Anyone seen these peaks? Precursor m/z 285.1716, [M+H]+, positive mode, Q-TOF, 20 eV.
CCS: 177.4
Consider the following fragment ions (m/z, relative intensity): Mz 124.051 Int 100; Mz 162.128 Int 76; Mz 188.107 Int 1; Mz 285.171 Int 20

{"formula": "C16H20N4O", "smiles": "Cn1nccc1NC(=O)N1CCC(c2ccccc2)CC1"}
